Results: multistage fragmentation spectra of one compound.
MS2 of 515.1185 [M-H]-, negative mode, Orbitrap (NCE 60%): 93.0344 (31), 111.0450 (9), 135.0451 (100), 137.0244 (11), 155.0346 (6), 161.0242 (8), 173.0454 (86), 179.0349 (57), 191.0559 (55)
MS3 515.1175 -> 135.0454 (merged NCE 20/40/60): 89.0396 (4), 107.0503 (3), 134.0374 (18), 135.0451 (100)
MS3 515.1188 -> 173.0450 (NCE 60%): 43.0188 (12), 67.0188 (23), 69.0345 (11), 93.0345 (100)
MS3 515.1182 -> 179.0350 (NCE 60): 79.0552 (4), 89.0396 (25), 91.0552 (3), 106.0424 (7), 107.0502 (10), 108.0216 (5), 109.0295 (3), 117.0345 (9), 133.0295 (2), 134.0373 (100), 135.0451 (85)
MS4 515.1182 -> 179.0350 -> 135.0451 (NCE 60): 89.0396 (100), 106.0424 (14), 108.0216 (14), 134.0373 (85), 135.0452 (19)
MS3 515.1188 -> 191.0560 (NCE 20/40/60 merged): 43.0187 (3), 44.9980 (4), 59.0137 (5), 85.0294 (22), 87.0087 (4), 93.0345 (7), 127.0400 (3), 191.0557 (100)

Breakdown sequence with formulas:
C25H23O12- -(C17H16O10)-> C8H7O2-
C25H23O12- -(C18H14O7)-> C7H9O5-
C25H23O12- -(C16H16O8)-> C9H7O4- -(CO2)-> C8H7O2-
C25H23O12- -(C18H12O6)-> C7H11O6-
{"formula": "C25H24O12", "np_class": "Shikimates and Phenylpropanoids > Phenylpropanoids (C6-C3) > Cinnamic acids and derivatives", "smiles": "O=C(C=Cc1ccc(O)c(O)c1)OC1CC(O)(C(=O)O)CC(O)C1OC(=O)C=Cc1ccc(O)c(O)c1", "main_family": "Asteraceae"}
